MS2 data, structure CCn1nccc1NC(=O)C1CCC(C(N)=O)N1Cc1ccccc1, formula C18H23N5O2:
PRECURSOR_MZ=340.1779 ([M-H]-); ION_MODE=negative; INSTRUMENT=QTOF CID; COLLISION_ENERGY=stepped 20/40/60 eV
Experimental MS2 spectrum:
strong (>30%): 340.1778 [C18H22N5O2-] 229.0987 [C13H13N2O2-] 82.0415 [C3H4N3-]
medium (5-30%): 110.0727 [C5H8N3-] 110.0124
weak (<5%): 201.0671 [C11H9N2O2-]
